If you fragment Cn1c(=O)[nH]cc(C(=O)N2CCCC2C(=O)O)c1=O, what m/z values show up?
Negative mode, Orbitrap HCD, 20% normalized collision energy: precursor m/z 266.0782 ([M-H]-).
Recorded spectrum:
**major (> 30 %)** 125.035 [C5H5N2O2-] / 222.087 [C10H12N3O3-] / 266.077 [C11H12N3O5-]
**moderate (5–30 %)** 41.998 [CNO-] / 114.055 [C5H8NO2-]
**minor (≤ 5 %)** 179.082 / 248.067 [C11H10N3O4-]
